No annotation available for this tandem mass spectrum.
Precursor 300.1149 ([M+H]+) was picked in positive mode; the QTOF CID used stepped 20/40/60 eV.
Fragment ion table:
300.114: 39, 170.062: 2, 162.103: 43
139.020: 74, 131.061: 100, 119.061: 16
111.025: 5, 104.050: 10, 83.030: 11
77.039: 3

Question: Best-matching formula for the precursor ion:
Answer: C16H15FN3O2+
Question: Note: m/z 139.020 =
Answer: C7H4FO2+
Question: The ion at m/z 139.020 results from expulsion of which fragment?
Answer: C9H11N3
Question: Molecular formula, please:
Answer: C16H14FN3O2
Question: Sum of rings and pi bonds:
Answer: 11
Question: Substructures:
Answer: amide, phenol, benzene ring, imidazole, aryl fluoride
Question: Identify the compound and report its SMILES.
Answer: CN(Cc1nc2ccccc2[nH]1)C(=O)c1ccc(O)cc1F
Question: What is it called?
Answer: N-[(1H-1,3-benzodiazol-2-yl)methyl]-2-fluoro-4-hydroxy-N-methylbenzamide
